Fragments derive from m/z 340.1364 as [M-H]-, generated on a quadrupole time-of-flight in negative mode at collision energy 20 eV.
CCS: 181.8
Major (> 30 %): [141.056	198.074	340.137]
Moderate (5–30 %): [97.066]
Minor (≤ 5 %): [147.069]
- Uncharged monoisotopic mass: 341.1439
- Elemental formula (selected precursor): C17H20F2NO4-
- Product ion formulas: 198.074 C10H10F2NO-; 141.056 C7H9O3-; 97.066 C6H9O-
- m/z 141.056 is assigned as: C7H9O3-
- For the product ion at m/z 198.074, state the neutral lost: C7H10O3
- What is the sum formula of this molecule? C17H21F2NO4
- What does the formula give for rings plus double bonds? 7
- Does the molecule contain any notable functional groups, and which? carboxylic acid, amide, benzene ring
- Annotation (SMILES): CC(C)(CC(=O)O)CC(=O)N1CCCc2cc(OC(F)F)ccc21
